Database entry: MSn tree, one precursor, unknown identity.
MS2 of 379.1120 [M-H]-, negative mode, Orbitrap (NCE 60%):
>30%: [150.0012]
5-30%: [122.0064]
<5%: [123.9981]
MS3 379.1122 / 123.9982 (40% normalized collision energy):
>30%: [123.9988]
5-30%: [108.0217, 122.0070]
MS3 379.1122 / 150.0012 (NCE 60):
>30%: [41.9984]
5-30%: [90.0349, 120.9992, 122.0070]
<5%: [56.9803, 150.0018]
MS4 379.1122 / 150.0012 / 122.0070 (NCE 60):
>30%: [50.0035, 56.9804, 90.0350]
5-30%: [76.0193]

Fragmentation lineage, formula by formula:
C21H19N2O3S-, minus C14H15NO2 gives C7H4NOS-, minus CO gives C6H4NS-
formula: C21H20N2O3S
smiles: COc1ccc(OCC(=O)Nc2ccc(SCc3cccnc3)cc2)cc1
